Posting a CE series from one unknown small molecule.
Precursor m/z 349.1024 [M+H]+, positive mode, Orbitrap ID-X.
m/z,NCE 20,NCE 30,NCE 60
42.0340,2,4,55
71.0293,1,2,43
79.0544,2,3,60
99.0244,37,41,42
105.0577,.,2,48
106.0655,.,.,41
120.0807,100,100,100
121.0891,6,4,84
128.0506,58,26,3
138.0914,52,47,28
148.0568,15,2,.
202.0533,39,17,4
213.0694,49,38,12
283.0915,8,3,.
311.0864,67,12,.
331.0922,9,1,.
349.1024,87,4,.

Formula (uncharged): C14H18F2N2O4S
Write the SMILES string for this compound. CN(C)c1cccc(S(=O)(=O)N2CCC(F)(F)C(C(=O)O)C2)c1
